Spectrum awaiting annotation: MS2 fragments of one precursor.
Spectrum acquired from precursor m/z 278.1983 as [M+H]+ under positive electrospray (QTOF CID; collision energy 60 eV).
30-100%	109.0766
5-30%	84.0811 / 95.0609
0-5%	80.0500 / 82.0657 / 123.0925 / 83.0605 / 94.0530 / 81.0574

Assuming [M+H]+, what neutral mass results? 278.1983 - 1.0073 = 277.1910 Da.
Exam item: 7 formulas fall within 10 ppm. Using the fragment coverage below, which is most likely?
C11H24FN5O2 -1.4 ppm, 26%
C14H23N5O +2.8 ppm, 100%
C12H28N3O2P -3.2 ppm, 24%
Of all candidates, C14H23N5O explains the product ions best (+2.8 ppm, RDBE 6).
Formulas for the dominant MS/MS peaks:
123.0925 C7H11N2+, loss of C7H13N3O
109.0766 C6H9N2+, loss of C8H15N3O
95.0609 C5H7N2+, loss of C9H17N3O
84.0811 C5H10N+, loss of C9H14N4O
82.0657 C5H8N+, loss of C9H16N4O
80.0500 C5H6N+, loss of C9H18N4O
Thus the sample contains N-[2-(1-aminocyclopropyl)ethyl]-1-methyl-1H,4H,5H,6H,7H,8H-pyrazolo[4,3-c]azepine-5-carboxamide (C14H23N5O), drawn as C1CC1(N)CCNC(=O)N1CCCc2c(cnn2C)C1.
